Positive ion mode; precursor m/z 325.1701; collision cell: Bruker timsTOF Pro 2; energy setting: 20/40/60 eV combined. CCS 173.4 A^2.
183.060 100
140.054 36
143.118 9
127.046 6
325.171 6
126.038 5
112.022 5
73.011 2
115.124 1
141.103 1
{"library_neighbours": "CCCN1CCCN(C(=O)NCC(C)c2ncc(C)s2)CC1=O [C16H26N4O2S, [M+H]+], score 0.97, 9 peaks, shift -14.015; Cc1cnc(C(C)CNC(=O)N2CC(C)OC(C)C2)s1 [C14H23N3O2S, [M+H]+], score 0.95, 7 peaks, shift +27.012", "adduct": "[M+H]+", "neutral_mass": "324.1620", "candidate_formulas": "C12H22F6N2O (-2.5 ppm), C15H24N4O2S (+2.5 ppm), C20H24N2S (-9.9 ppm); 32 CHNOPSFCl formulas within 10 ppm", "formula": "C15H24N4O2S", "groups": "lactam; urea; thiazole", "smiles": "CCN1CCCN(C(=O)NCC(C)c2ncc(C)s2)CC1=O"}
